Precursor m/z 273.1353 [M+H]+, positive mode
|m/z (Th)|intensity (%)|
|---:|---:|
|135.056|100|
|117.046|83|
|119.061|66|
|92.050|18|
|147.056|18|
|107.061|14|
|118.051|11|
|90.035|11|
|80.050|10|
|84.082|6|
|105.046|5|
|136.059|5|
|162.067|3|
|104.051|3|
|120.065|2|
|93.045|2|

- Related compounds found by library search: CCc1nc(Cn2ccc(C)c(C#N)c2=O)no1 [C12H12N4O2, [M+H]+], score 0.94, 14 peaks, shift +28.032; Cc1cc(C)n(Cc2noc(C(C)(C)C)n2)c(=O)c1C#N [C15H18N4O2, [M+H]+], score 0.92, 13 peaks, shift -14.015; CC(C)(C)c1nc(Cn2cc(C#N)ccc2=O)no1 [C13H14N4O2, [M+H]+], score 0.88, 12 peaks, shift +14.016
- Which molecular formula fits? C14H16N4O2
- Compound: 4-methyl-1-{[5-(2-methylpropyl)-1,2,4-oxadiazol-3-yl]methyl}-2-oxo-1,2-dihydropyridine-3-carbonitrile
- Best-matching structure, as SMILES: Cc1ccn(Cc2noc(CC(C)C)n2)c(=O)c1C#N
- Instrument: Bruker timsTOF Pro 2
- Which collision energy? 40 eV
- Collision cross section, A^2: 165.1
